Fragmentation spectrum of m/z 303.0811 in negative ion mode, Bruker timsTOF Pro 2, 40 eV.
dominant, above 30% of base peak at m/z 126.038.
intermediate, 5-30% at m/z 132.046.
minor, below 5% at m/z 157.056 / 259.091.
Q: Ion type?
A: [M-H]-
Q: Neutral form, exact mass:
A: 304.0882
Q: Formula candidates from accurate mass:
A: C15H16N2O3S (+0.7 ppm), C11H19ClF2O5 (-1.7 ppm), C8H22ClN4O2PS (-1.9 ppm), C13H18FO5P (+2.6 ppm), C7H12F4N6O3 (-7.6 ppm); 60 CHNOPSFCl formulas within 10 ppm
Q: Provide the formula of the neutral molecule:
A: C15H16N2O3S
Q: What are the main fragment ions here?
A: 132.046 C8H6NO-; 126.038 C6H8NS-
Q: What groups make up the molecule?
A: carboxylic acid; amide; benzene ring; thiazole
Q: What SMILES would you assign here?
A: CC(C)c1ncc(C(=O)Nc2cccc(CC(=O)O)c2)s1
